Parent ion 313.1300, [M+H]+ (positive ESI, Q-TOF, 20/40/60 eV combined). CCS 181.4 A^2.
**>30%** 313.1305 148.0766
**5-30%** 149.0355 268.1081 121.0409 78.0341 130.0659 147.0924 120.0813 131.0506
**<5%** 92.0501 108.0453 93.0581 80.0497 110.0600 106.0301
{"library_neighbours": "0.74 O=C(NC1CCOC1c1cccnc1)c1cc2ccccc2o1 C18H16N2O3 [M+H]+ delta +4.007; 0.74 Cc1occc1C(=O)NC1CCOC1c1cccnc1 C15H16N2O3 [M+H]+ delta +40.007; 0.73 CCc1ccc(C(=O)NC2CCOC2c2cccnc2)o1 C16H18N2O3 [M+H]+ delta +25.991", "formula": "C16H16N4O3", "precursor_ion": "C16H17N4O3+", "fragments": "268.1081 C15H14N3O2+; 149.0355 C7H5N2O2+; 148.0766 C9H10NO+; 121.0409 C6H5N2O+; 78.0341 C5H4N+", "rdbe": "11", "groups": "amide; pyridine", "name": "N5-[(2R,3S)-2-(pyridin-3-yl)oxolan-3-yl]pyridine-2,5-dicarboxamide", "smiles": "C1COC(c2cccnc2)C1NC(=O)c1ccc(C(N)=O)nc1"}
